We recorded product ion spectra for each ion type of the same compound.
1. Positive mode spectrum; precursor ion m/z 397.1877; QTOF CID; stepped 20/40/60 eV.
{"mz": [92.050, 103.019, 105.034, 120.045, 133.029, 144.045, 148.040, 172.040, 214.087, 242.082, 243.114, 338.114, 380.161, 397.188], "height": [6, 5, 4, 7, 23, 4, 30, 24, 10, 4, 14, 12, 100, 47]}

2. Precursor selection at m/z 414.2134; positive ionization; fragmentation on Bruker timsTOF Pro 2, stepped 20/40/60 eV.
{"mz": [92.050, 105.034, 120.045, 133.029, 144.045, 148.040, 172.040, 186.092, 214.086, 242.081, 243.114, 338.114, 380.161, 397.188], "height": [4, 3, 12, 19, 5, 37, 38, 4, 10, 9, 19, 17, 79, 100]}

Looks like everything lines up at 396.1804 from 397.1877 as [M+H]+; 396.1796 from 414.2134 as [M+NH4]+ neutral.
1. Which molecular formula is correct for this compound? C21H24N4O4
2. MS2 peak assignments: from the [M+H]+ precursor, 380.161 C21H22N3O4+; 243.114 C14H15N2O2+; 172.040 C10H6NO2+; 148.040 C8H6NO2+; 133.029 C8H5O2+
3. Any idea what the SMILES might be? CC(C)c1cc(C(=O)N2CC3CN(C(=O)c4cccc(C(N)=O)c4)CC3C2)on1
